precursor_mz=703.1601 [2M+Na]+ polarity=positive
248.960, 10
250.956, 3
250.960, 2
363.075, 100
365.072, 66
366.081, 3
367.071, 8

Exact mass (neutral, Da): 340.0858. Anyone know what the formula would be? C15H18Cl2N4O. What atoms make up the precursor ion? C30H36Cl4N8NaO2+. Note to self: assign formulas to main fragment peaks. 363.075 C15H18Cl2N4NaO+; 248.960 C9H4Cl2N2NaO+. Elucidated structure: CC1CN(C)CCN1C(=O)Cc1cn2cc(Cl)cc(Cl)c2n1. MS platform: Bruker timsTOF Pro 2. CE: stepped 20/40/60 eV. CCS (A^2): 260.4.
